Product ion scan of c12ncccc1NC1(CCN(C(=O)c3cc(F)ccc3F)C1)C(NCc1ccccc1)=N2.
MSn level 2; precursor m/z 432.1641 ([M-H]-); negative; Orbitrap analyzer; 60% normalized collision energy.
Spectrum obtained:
327.1062 / 63; 305.0834 / 146; 263.1292 / 134 [C16H15N4-]; 211.0615 / 360 [C11H7N4O-]; 183.0665 / 222 [C10H7N4-]
170.0715 / 116 [C10H8N3-]; 158.0714 / 389 [C9H8N3-]; 132.0436 / 70 [C6H4N4-]; 118.0404 / 468 [C6H4N3-]; 113.0202 / 1000 [C6H3F2-]
108.0563 / 64; 93.0139 / 204 [C6H2F-]; 41.9980 / 410 [CNO-]
